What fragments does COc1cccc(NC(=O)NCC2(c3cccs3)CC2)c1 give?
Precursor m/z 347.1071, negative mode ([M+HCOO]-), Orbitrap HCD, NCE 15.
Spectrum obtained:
STRONG [>30%]	44.9976; 301.1015
MEDIUM [5-30%]	122.0606
